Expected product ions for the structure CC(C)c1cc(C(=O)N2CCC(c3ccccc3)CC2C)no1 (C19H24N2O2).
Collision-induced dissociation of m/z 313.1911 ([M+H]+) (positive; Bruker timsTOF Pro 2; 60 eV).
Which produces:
65.0391 3
77.0387 4
79.0542 4
91.0545 100
103.0544 3
105.0701 8
115.0546 66
117.0703 68
128.0623 2
129.0703 6
131.0857 4
138.0553 64
Collision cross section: 181.2
